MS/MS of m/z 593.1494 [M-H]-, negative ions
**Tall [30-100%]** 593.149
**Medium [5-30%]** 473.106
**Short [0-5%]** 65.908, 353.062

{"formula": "C27H30O15", "fragments": "473.106 C23H21O11-", "class": "Phenylpropanoids and polyketides > Flavonoids > Flavonoid glycosides", "np_class": "Shikimates and Phenylpropanoids / Flavonoids / Flavones", "smiles": "O=c1cc(-c2ccc(O)cc2)oc2c(C3OC(CO)C(O)C(O)C3O)c(O)c(C3OC(CO)C(O)C(O)C3O)c(O)c12", "name": "Vicenin 2", "reported_from": "Passiflora incarnata, Citrus reticulata, Citrus deliciosa, Vicia faba and 81 more", "instrument": "Orbitrap ID-X", "collision_energy": "20% (normalized)"}
